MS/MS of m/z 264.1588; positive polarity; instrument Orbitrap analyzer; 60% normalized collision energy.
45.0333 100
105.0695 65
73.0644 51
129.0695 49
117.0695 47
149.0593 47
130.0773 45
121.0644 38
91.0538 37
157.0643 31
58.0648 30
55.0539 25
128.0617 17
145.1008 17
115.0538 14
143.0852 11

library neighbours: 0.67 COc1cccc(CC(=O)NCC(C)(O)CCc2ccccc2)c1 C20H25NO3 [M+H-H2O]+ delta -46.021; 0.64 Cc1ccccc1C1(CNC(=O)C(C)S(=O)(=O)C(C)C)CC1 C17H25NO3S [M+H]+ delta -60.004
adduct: [M+H]+
candidate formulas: C10H22ClN5O (+0.9 ppm), C13H23F2NS (-1.5 ppm), C9H22N5O2P (+1.6 ppm), C15H21NO3 (-2.4 ppm), C8H21N7OS (-5.0 ppm); 6 CHNOPSFCl formulas within 5 ppm
formula: C15H21NO3
rdbe: 6
groups: ester, methoxy, secondary amine, benzene ring, piperidine
smiles: CCOC1CCNC(c2ccc(C(=O)OC)cc2)C1
